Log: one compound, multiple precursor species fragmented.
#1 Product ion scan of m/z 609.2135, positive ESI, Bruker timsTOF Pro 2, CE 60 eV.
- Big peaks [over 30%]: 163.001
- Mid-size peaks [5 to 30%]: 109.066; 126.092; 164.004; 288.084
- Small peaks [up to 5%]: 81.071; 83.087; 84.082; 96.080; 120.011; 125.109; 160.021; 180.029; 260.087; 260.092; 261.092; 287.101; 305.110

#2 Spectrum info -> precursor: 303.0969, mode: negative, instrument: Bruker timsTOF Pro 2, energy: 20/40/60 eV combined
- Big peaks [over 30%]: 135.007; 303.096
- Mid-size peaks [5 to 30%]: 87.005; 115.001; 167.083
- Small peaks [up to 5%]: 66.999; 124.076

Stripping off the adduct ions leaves 304.1031 from 609.2135 as [2M+H]+; 304.1042 from 303.0969 as [M-H]-.
- Predicted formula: C13H15F3N2O3
- Product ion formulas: from the [M-H]- precursor, 167.083 C8H11N2O2-; 135.007 C5H2F3O-; 115.001 C5HF2O-; 87.005 C4HF2-
- Structure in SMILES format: CC1(C)NC(=O)CCC1NC(=O)c1ccoc1C(F)(F)F
